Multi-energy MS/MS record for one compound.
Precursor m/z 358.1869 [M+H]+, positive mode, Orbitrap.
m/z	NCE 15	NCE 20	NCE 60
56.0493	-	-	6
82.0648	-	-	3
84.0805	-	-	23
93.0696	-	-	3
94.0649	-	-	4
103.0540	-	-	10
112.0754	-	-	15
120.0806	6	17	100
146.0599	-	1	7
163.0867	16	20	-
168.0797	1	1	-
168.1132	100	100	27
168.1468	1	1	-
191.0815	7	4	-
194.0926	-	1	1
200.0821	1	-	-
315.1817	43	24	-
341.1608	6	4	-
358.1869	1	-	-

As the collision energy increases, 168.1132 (C8H14N3O+) gives way to 120.0806 (C8H10N+) as the dominant ion.
1. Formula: C18H23N5O3
2. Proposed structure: Cc1noc(C2CCN(C(=O)C(Cc3ccccc3)NC(N)=O)CC2)n1
